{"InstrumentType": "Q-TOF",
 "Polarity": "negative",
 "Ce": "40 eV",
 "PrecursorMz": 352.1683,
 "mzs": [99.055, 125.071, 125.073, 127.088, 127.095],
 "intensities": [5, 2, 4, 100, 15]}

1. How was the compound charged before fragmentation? [M+HCOO]-
2. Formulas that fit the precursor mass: C16H22FN3O2 (+1.6 ppm), C15H27ClFNO2 (-4.4 ppm), C11H23ClFN7 (+4.4 ppm); 15 CHNOPSFCl formulas within 10 ppm
3. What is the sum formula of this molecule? C16H22FN3O2
4. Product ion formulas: 127.088 C6H11N2O-, 99.055 C4H7N2O-
5. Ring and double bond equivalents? 7
6. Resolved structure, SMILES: CNC(=O)C1CCCN1C(=O)NCCCc1cccc(F)c1
